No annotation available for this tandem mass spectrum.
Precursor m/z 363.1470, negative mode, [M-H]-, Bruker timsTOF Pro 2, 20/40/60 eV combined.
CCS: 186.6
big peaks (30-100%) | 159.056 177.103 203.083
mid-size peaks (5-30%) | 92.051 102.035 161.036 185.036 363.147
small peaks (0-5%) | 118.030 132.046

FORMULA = C20H20N4O3
SMILES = CCCNC(=O)c1ccccc1NC(=O)Cc1n[nH]c(=O)c2ccccc12
